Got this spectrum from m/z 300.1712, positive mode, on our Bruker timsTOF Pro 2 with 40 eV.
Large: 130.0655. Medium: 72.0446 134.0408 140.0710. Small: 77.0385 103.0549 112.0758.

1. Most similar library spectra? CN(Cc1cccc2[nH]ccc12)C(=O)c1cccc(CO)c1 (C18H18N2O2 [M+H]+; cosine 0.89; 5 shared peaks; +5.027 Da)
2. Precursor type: [M+H]+
3. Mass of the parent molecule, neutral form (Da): 299.1634
4. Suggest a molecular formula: C17H21N3O2
5. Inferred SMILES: CN(C)C(=O)C1CC1C(=O)N(C)Cc1cccc2[nH]ccc12
